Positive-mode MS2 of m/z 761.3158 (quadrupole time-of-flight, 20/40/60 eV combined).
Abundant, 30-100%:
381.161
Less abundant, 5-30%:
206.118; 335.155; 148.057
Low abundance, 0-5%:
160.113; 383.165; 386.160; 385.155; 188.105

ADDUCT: [2M+H]+
FORMULA: C22H21FN2O3
SMILES: O=C(Cc1c[nH]c2ccc(F)cc12)N1CCC(C(=O)O)(c2ccccc2)CC1
